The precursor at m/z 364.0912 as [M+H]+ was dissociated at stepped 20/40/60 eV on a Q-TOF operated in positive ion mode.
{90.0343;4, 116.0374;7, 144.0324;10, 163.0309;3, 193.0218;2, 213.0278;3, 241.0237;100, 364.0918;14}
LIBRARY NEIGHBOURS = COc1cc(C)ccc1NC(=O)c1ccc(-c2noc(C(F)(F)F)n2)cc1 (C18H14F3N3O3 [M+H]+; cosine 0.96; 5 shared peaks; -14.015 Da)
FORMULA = C17H12F3N3O3
SMILES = c1(C(F)(F)F)nc(-c2ccc(C(=O)Nc3cc(C)ccc3O)cc2)no1
